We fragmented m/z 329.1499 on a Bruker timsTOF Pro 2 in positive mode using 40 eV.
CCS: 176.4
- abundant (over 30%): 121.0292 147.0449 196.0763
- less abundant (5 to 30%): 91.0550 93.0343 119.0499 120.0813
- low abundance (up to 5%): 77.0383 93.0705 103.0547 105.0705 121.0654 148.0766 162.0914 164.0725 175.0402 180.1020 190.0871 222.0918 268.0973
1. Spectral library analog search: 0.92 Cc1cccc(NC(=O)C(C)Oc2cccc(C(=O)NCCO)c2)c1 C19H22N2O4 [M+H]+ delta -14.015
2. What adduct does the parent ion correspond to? [M+H]+
3. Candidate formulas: C18H20N2O4 (+1.0 ppm), C10H24N4O6S (+3.0 ppm), C16H25FN2S2 (-5.2 ppm), C8H22Cl2N10 (+6.2 ppm), C14H16N8O2 (+9.1 ppm); 51 CHNOPSFCl formulas within 10 ppm
4. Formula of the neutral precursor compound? C18H20N2O4
5. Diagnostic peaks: 77.0383 = phenyl
6. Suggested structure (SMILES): CC(Oc1cccc(C(=O)NCCO)c1)C(=O)Nc1ccccc1
